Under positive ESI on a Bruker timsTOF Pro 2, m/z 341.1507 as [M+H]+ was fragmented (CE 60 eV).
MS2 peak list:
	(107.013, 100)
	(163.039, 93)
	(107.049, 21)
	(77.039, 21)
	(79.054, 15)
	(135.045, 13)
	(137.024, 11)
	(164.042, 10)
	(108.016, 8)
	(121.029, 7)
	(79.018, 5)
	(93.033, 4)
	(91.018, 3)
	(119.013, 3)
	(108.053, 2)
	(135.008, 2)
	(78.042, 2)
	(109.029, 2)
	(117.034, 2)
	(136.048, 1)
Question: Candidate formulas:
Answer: C15H27F2O2PS (-0.9 ppm), C12H20N8O2S (+1.3 ppm), C19H26ClFS (+1.9 ppm), C19H20N2O4 (+3.3 ppm), C11H21F5N2O4 (+3.7 ppm); 61 CHNOPSFCl formulas within 10 ppm
Question: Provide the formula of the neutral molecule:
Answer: C19H20N2O4
Question: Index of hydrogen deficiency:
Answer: 11
Question: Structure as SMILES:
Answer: O=C(Nc1ccccc1N1CCOCC1)c1cccc2c1OCCO2
Question: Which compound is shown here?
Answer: N-[2-(morpholin-4-yl)phenyl]-2,3-dihydro-1,4-benzodioxine-5-carboxamide
